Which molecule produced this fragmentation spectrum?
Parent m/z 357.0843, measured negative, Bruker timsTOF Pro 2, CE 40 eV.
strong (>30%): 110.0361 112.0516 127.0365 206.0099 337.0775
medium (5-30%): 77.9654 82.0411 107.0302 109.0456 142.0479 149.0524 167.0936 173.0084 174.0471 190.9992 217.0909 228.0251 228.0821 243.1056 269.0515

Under [M-H]-, neutral M equals 357.0843 + 1.0073 = 358.0916 Da.
Of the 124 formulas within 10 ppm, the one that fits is C14H16F2N4O3S (+1.3 ppm, RDBE 8).
Sub-formulas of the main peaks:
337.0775 C14H14FN4O3S-, loss of hydrogen fluoride (FH)
206.0099 C7H6F2NO2S-, loss of C7H9N3O
127.0365 C7H5F2-, loss of C7H10N4O3S
112.0516 C4H6N3O-, loss of C10H9F2NO2S
110.0361 C4H4N3O-, loss of C10H11F2NO2S
Proposed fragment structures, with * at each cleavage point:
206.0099 *NS(=O)(=O)c1cc(F)c(C)cc1F
127.0365 *c1cc(F)c(C)cc1F
112.0516 *OC(*)c1nc(C)n[nH]1
110.0361 *OC(*)c1nc(C)n[nH]1
This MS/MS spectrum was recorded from Cc1n[nH]c(C2OCCC2NS(=O)(=O)c2cc(F)c(C)cc2F)n1, which has the formula C14H16F2N4O3S.
